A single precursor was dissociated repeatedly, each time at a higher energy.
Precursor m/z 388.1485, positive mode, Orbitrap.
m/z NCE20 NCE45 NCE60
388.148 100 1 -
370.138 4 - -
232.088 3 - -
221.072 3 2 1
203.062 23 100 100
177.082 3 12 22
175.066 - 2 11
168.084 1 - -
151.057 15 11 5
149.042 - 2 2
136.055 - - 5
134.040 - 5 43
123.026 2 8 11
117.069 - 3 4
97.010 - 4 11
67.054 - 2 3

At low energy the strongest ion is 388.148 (C20H23FN3O2S+), but at high energy 203.062 (C11H8FN2O+) outgrows it.
Adduct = [M+H]+
Fragments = 203.062 C11H8FN2O+, 177.082 C10H10FN2+, 175.066 C10H8FN2+, 151.057 C9H11S+, 123.026 C7H7S+, 97.010 C5H5S+
Formula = C20H22FN3O2S
Smiles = Cn1nc(-c2ccc(F)cc2)cc1C(=O)NCCC(CCO)c1cccs1
